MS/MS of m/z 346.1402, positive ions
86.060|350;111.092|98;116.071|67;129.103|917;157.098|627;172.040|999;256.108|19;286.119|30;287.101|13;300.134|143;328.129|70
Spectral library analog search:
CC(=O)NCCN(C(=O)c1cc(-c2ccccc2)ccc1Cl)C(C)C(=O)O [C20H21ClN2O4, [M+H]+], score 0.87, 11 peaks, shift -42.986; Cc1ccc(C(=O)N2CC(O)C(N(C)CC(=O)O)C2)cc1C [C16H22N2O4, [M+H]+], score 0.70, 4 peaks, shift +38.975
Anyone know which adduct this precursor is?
[M+H]+
Neutral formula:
C17H19N3O5
Fragment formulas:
300.134 C16H18N3O3+, 172.040 C10H6NO2+, 157.098 C7H13N2O2+, 129.103 C6H13N2O+, 86.060 C4H8NO+
Deduced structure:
CC(=O)NCCN(C(=O)c1ccc(-c2cnco2)cc1)C(C)C(=O)O
Instrument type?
Bruker timsTOF Pro 2
Which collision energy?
20 eV
Collision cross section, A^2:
183.3
